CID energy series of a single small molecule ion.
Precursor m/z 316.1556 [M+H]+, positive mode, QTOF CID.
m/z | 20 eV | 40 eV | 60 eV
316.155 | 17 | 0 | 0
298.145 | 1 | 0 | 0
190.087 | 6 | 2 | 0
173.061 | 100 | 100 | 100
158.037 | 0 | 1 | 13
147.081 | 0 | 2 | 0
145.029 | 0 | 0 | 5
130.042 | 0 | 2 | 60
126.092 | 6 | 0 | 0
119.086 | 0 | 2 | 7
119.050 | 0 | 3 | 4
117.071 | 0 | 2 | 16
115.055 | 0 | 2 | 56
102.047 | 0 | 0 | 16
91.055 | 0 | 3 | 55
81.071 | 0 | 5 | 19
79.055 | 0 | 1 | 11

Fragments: 173.061 C11H9O2+; 158.037 C10H6O2+; 130.042 C9H6O+; 117.071 C9H9+; 115.055 C9H7+; 102.047 C8H6+; 91.055 C7H7+; 81.071 C6H9+
Formula: C18H21NO4
Smiles: CCc1ccc2occ(C(=O)NC3CCC(C(=O)O)CC3)c2c1
